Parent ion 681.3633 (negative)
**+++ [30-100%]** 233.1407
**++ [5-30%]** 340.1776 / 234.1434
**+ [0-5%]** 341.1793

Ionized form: [2M-H]-. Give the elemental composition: C18H23N5O2. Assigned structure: Cc1c[nH]cc1C(=O)N1CCC(c2cc(O)nc(N3CCCC3)n2)C1. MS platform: Bruker timsTOF Pro 2. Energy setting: 60 eV. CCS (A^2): 252.7.
